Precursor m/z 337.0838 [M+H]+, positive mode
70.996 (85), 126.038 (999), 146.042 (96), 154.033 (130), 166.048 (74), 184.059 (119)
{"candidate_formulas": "C10H16F4N2O4S (-0.5 ppm), C12H20ClF3O3S (-2.5 ppm), C13H15F3N2O3S (+2.9 ppm), C23H12O3 (-6.3 ppm), C12H23ClF2O2S2 (-9.2 ppm); 105 CHNOPSFCl formulas within 10 ppm", "formula": "C13H15F3N2O3S", "smiles": "CCc1nc(CC(=O)N2CCC(C(=O)O)(C(F)(F)F)C2)cs1", "instrument": "Bruker timsTOF Pro 2", "collision_energy": "40 eV", "ccs": "171.2"}
